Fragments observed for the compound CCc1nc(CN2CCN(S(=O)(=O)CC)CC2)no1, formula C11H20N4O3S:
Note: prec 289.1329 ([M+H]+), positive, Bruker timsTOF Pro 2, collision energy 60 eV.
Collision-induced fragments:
ABUNDANT (above 30% of base peak): m/z 83.061, 97.076
LESS ABUNDANT (5-30%): m/z 68.050, 70.066, 80.050, 81.045, 82.053, 98.072, 98.085, 99.092, 191.085
LOW ABUNDANCE (below 5%): m/z 82.066, 95.061, 96.068, 154.099
